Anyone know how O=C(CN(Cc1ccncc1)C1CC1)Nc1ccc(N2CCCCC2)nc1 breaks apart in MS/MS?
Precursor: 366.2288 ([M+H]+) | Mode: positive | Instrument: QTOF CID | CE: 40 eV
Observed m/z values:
mz,intensity,formula
93.0579,4,C6H7N+
106.0656,4,C7H8N+
147.0917,3,C9H11N2+
148.0516,5,C7H6N3O+
148.0999,9,C9H12N2+
161.1079,5,C10H13N2+
163.1236,4,C10H15N2+
178.1357,6,C10H16N3+
190.1347,10,C11H16N3+
202.0984,9,C11H12N3O+
204.1139,100,C11H14N3O+
220.1449,2,C12H18N3O+
